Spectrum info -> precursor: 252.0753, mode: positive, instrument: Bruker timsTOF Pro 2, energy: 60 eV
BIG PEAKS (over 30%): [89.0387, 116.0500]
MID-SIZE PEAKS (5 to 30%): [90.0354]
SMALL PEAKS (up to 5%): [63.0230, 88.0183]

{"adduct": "[M+H]+", "formula": "C12H8F3N3", "groups": "nitrile; benzene ring; pyrazole; trifluoromethyl", "smiles": "C(c1ccc(C#N)cc1)n1ccc(C(F)(F)F)n1"}
